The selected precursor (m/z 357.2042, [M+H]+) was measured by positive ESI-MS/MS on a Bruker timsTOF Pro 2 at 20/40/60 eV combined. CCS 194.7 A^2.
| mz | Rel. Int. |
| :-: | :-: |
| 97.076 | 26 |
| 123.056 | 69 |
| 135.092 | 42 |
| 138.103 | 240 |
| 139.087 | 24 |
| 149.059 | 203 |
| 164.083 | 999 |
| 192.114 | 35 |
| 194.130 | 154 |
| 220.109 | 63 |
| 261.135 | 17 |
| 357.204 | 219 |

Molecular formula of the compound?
C18H24N6O2
Write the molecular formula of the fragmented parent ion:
C18H25N6O2+
Proposed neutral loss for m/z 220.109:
C7H11N3
Output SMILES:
CCc1cc(NC(=O)C2CC(=O)N(C)C2c2cnn(C)c2C)nc(C)n1
